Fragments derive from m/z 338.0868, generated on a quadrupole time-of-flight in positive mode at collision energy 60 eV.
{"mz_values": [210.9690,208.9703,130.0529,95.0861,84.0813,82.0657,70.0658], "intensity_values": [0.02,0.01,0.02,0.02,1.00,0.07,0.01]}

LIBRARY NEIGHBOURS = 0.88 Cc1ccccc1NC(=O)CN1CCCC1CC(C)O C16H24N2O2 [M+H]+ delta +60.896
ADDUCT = [M+H]+
FORMULA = C15H20BrN3O
FRAGMENTS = 84.0813 C5H10N+; 82.0657 C5H8N+
RDBE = 7
SMILES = CC(O)CC1CCCN1Cc1nc2cc(Br)ccc2[nH]1
